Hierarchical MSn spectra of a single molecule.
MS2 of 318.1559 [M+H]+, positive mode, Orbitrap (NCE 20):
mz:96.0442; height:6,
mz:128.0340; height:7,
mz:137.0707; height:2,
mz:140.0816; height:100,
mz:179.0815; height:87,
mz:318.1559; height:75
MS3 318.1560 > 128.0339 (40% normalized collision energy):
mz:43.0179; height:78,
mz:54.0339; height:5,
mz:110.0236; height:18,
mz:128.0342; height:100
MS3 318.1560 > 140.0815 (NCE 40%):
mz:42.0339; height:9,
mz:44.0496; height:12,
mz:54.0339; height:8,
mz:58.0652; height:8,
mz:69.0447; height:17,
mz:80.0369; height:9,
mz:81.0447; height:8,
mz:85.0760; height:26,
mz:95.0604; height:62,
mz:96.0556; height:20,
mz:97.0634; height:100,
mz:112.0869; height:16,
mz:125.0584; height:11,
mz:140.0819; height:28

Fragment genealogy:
C15H20N5O3+ -(C9H10N2O2)-> C6H10N3O+
Determine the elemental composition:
C15H19N5O3
Assigned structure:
Cc1cc(C(=O)N2CCC(Oc3cncc(N(C)C)n3)C2)no1
